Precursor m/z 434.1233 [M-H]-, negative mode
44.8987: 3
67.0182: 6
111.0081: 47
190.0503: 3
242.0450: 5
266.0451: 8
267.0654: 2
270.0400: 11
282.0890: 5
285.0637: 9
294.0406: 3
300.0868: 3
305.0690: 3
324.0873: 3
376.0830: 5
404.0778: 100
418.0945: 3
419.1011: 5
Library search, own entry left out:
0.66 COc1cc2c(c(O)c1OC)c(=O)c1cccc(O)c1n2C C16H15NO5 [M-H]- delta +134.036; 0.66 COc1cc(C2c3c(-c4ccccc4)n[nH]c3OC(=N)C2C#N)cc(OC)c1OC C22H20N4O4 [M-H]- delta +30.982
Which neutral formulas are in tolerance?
C13H31ClN5O3PS2 (+2.6 ppm), C24H21NO7 (-2.8 ppm), C14H25ClF3N5O3S (-3.0 ppm), C20H18ClN9O (-3.9 ppm); 101 CHNOPSFCl formulas within 5 ppm
Which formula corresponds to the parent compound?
C24H21NO7
What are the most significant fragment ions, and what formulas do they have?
419.1011 C23H17NO7-; 404.0778 C22H14NO7-; 376.0830 C21H14NO6-; 266.0451 C15H8NO4-; 67.0182 C4H3O-
Structure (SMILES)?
COc1cc(-c2c(NC(=O)c3ccco3)oc3c(C)cccc3c2=O)cc(OC)c1OC
Instrument:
Orbitrap ID-X
Which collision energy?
45% (normalized)
